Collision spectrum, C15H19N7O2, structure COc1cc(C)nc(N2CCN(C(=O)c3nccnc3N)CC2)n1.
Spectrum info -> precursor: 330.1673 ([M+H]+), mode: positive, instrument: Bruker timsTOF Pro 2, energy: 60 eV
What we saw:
#Peak m/z, RelativeIntensity, ion
83.061, 89, C4H7N2+
84.045, 51, C4H6NO+
94.041, 1000, C4H4N3+
109.077, 124, 
110.060, 53, 
121.052, 265, C5H5N4+
123.056, 204, C6H7N2O+
123.080, 64, 
140.082, 44, C6H10N3O+
150.067, 70, C7H8N3O+
151.074, 114, 
166.098, 548, C8H12N3O+
CCS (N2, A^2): 173.2
